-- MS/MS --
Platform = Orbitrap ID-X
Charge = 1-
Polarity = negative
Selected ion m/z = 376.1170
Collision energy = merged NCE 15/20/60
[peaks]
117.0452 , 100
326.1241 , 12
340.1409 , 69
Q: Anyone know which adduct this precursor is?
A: [M+Cl]-
Q: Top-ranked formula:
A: C17H19N5O3
Q: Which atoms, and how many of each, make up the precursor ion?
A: C17H19ClN5O3-
Q: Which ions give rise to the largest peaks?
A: 340.1409 C17H18N5O3-, 326.1241 C16H16N5O3-, 117.0452 C7H5N2-
Q: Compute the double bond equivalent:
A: 11
Q: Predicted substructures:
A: ester, amide, methoxy, benzene ring, imidazole, pyrazole
Q: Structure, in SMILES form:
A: C(=O)(Cn1cccn1)NC(C)(Cn1cnc2ccccc21)C(=O)OC
